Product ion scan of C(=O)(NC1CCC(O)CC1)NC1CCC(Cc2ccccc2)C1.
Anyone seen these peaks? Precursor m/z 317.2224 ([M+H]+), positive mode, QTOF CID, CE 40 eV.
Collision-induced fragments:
mz	Abund
79.0549	122
81.0708	537
91.0551	999
98.0970	145
117.0706	107
159.1159	112
176.1447	22
219.1495	150
317.2227	64
CCS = 181.2
